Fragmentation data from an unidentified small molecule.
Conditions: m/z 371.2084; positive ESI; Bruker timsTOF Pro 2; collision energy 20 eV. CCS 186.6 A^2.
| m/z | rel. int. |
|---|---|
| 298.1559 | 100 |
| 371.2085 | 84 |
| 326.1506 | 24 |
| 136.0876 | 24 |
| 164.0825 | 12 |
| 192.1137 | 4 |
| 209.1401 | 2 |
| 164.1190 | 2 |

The [M+H]+ assignment implies a neutral mass of 371.2084 - 1.0073 = 370.2011 Da.
formula_candidates=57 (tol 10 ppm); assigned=C20H26N4O3; error=+1.7 ppm; rdbe=10
MS2 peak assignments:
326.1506 C18H20N3O3+, loss of dimethylamine or ethylamine (C2H7N)
298.1559 C17H20N3O2+, loss of C3H7NO
192.1137 C10H14N3O+, loss of C10H13NO2
164.0825 C8H10N3O+, loss of C12H17NO2
136.0876 C7H10N3+, loss of C13H17NO3
Annotated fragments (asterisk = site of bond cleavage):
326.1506 *C(=O)C1c2cnn(C)c2CCN1C(=O)CCOc1ccc(C)cc1
298.1559 *C1c2cnn(C)c2CCN1C(=O)CCOc1ccc(C)cc1
136.0876 *C1c2cnn(C)c2CCN1*
Match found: C20H26N4O3 / Cc1ccc(OCCC(=O)N2CCc3c(cnn3C)C2C(=O)N(C)C)cc1
